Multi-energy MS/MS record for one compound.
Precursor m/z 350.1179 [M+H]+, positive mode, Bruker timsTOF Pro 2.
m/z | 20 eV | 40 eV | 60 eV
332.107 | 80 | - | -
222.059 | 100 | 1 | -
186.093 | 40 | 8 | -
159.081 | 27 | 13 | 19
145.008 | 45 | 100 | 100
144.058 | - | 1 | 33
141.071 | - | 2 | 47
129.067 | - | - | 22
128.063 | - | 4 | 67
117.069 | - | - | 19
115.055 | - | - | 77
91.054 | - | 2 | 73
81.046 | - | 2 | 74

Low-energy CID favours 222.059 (C11H12NO2S+), whereas high-energy CID favours 145.008 (C4H5N2O2S+).
{"formula": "C16H19N3O4S", "smiles": "Cc1cccc(C2CN(S(=O)(=O)c3cnn(C)c3)CC2C(=O)O)c1"}
